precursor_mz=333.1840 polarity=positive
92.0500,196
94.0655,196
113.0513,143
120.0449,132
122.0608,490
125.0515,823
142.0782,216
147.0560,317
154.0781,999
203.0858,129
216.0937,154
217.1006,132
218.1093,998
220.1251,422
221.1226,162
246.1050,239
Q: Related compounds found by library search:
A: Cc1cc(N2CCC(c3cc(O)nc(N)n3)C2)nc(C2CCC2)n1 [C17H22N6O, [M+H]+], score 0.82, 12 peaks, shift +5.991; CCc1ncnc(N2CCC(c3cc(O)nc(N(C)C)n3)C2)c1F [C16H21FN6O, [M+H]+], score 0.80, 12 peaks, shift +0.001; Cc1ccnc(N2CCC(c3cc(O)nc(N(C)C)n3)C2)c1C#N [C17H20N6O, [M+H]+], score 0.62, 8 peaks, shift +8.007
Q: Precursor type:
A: [M+H]+
Q: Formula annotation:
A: C16H21FN6O
Q: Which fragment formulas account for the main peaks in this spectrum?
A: 154.0781 C7H9FN3+, 147.0560 C8H7N2O+, 142.0782 C6H9FN3+, 125.0515 C6H6FN2+, 92.0500 C6H6N+
Q: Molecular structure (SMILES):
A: Cc1nc(C)c(F)c(N2CCC(c3cc(O)nc(N(C)C)n3)C2)n1
Q: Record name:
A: 2-(dimethylamino)-6-[1-(5-fluoro-2,6-dimethylpyrimidin-4-yl)pyrrolidin-3-yl]pyrimidin-4-ol
Q: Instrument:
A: Bruker timsTOF Pro 2
Q: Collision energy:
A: 60 eV
Q: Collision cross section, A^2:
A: 179.6
